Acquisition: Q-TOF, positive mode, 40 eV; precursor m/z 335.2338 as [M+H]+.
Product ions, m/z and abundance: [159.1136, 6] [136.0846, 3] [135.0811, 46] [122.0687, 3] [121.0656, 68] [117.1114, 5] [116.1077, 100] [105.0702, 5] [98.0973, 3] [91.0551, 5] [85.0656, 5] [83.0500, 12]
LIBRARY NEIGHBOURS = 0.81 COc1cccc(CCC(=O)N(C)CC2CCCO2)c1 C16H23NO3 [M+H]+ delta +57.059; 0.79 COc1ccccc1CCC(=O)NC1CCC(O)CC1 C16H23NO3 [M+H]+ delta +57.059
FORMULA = C19H30N2O3
GROUPS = methoxy, urea, benzene ring
SMILES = c1ccc(OC)cc1C(NC(=O)N(C)CC1CCOC1)C(C)(C)C
